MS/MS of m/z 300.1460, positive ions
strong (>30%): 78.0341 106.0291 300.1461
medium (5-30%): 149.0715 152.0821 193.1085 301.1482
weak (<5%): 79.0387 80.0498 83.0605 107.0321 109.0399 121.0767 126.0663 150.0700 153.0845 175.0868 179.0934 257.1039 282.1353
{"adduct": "[M+H]+", "candidate_formulas": "C12H26FNO2S2 (-0.6 ppm), C15H17N5O2 (+1.7 ppm), C11H22FNO7 (+2.3 ppm), C12H21ClF3N3 (+3.7 ppm), C10H17F4N5O (+6.0 ppm); 26 CHNOPSFCl formulas within 10 ppm", "formula": "C15H17N5O2", "smiles": "COc1ccnc(N2CCN(C(=O)c3ccncc3)CC2)n1", "instrument": "Bruker timsTOF Pro 2", "collision_energy": "20/40/60 eV combined", "ccs": "170.1"}
